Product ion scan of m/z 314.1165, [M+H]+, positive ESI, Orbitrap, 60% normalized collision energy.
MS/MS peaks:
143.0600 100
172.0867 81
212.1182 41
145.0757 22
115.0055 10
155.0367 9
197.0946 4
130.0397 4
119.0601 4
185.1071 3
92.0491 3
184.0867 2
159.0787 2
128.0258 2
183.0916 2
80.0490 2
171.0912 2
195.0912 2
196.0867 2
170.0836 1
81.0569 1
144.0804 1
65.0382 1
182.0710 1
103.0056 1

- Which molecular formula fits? C16H16ClN5
- Top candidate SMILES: Cc1nc2ccccc2nc1N1CC(Cn2cc(Cl)cn2)C1
